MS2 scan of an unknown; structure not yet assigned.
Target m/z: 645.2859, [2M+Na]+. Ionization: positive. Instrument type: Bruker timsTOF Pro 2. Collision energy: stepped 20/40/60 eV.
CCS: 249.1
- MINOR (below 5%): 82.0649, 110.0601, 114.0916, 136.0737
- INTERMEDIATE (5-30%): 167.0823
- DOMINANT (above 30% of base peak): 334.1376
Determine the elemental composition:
C14H21N3O5
Contained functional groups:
amide; methoxy; pyrrolidine
Proposed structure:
o1nc(C(=O)N2CCCC2(COC)C(=O)NC)cc1COC
